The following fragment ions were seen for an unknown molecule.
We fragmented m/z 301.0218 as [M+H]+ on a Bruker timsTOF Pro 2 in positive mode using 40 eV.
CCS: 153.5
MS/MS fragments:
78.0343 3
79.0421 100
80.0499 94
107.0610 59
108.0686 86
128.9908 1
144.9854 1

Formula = C12H10ClFN2O2S
Groups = aniline nitrogen, sulfonamide, benzene ring, pyridine, aryl fluoride, aryl chloride
Smiles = CN(c1ccccn1)S(=O)(=O)c1ccc(F)cc1Cl
